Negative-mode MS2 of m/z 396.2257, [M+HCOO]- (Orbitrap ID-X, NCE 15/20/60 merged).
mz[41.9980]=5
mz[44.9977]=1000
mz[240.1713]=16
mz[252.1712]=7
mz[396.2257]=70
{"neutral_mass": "351.2270", "candidate_formulas": "C17H29N5O3 (+1.3 ppm), C14H30FN5O4 (-2.0 ppm), C17H37NO2S2 (+2.6 ppm), C15H34N3O4P (-3.4 ppm), C16H34ClN3O3 (-3.9 ppm); 8 CHNOPSFCl formulas within 5 ppm", "formula": "C17H29N5O3", "smiles": "Cc1noc(CCNC(=O)NCC2(N3CCOCC3)CCCCC2)n1"}
